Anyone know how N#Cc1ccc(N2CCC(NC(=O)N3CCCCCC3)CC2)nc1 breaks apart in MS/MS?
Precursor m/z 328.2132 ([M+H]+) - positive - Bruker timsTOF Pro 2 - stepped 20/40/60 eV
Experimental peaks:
ABUNDANT (> 30 %):
100.1130 [C6H14N+], 126.0922 [C7H12NO+], 229.1093 [C12H13N4O+], 328.2144 [C18H26N5O+]
LESS ABUNDANT (5–30 %):
83.0865 [C6H11+], 98.0974 [C6H12N+], 132.0564 [C7H6N3+], 158.0722 [C9H8N3+], 186.1036 [C11H12N3+]
LOW ABUNDANCE (≤ 5 %):
103.0299 [C6H3N2+]
